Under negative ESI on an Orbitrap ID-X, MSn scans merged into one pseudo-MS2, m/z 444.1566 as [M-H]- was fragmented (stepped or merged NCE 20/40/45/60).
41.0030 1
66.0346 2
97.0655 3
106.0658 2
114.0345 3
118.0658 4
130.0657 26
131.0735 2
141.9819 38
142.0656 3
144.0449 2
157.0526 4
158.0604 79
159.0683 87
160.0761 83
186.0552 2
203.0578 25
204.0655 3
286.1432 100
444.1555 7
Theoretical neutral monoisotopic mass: 445.1656. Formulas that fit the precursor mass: C14H27F3N7O2PS (+0.5 ppm), C18H28F5N3S2 (-1.4 ppm), C18H26ClF2N7S (+2.6 ppm), C24H28ClNO5 (-3.9 ppm), C16H28ClF3N5O2P (+3.9 ppm); 99 CHNOPSFCl formulas within 5 ppm. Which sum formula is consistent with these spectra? C24H28ClNO5. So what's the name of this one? cyclohexyl 4-(3-chloro-4-hydroxy-5-methoxyphenyl)-2-methyl-5-oxo-1,4,5,6,7,8-hexahydroquinoline-3-carboxylate. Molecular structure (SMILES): COc1cc(C2C(C(=O)OC3CCCCC3)=C(C)NC3=C2C(=O)CCC3)cc(Cl)c1O.
